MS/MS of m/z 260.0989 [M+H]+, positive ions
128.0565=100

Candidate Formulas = C8H13N5O5 (-0.2 ppm), C6H15F2N5O2S (+0.7 ppm), C8H19ClFN3OS (-2.0 ppm), C11H18ClN3S (+2.4 ppm), C7H17NO9 (+5.0 ppm); 10 CHNOPSFCl formulas within 5 ppm
Formula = C8H13N5O5
Precursor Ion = C8H14N5O5+
Smiles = n1c(N)nc(N)n(C2OC(CO)C(O)C2O)c1=O
Name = 6-Amino-5-azacytidine
Instrument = Orbitrap ID-X
Collision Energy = NCE 20
